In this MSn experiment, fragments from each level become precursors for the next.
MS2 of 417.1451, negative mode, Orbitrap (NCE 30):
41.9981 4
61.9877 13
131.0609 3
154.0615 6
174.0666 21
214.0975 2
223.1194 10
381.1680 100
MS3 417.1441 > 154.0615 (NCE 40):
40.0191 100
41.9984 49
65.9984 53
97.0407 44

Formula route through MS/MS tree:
C19H22ClN6O3- -(C13H14ClN3O)-> C6H8N3O2-
1. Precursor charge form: [M+Cl]-
2. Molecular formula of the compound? C19H22N6O3
3. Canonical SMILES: Cn1c(N2CCC(NC(=O)Cn3cnc4ccccc43)C2)cc(=O)n(C)c1=O
